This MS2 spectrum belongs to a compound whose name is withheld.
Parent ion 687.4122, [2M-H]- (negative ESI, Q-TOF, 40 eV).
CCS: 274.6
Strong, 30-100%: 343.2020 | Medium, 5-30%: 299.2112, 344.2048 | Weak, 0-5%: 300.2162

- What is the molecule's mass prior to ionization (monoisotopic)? 344.2100
- Formula, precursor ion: C40H55N4O6-
- Deduce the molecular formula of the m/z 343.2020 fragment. C20H27N2O3-
- Predicted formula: C20H28N2O3
- Can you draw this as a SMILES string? O=C(O)CC1CCCN(C(=O)c2cccc(CN3CCCC3)c2)CC1
